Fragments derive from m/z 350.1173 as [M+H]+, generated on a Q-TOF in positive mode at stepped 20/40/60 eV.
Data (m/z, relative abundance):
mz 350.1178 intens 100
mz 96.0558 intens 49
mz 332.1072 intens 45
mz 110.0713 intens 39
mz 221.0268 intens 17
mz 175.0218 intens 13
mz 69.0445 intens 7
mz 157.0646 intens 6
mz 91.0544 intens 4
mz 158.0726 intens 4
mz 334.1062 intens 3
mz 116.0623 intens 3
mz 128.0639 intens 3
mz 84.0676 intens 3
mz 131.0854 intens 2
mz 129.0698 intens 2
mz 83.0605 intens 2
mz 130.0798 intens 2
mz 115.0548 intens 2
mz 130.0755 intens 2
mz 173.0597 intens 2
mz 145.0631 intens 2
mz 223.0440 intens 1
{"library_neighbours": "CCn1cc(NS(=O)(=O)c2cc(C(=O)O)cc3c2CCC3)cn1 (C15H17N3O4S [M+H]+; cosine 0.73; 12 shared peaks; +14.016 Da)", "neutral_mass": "349.1096", "formula": "C16H19N3O4S", "precursor_ion": "C16H20N3O4S+", "groups": "carboxylic acid, sulfonamide, benzene ring, pyrazole", "smiles": "CCn1cc(NS(=O)(=O)c2cc(C(=O)O)cc3c2CCCC3)cn1"}
